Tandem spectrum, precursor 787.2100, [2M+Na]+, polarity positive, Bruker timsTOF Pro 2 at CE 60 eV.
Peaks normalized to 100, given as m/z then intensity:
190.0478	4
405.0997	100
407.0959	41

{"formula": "C18H20ClFN2O4", "groups": "methoxy, urea, benzene ring, morpholine, furan, aryl fluoride, aryl chloride", "smiles": "COCC(NC(=O)N1CCOC(c2ccc(F)c(Cl)c2)C1)c1ccco1"}
